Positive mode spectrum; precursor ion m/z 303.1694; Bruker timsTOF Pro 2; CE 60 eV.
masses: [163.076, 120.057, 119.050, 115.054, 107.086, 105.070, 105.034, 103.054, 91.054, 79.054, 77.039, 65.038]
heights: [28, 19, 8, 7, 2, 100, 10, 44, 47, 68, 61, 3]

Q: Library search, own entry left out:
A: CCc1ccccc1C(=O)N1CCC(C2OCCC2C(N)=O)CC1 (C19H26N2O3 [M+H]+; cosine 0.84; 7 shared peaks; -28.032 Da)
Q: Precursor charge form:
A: [M+H]+
Q: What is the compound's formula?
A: C17H22N2O3
Q: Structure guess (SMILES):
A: COc1c(C)cc(C(=O)N2C3CCC2CC(=O)NC3)cc1C
